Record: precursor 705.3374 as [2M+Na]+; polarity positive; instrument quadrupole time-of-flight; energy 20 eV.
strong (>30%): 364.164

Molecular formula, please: C19H23N3O3
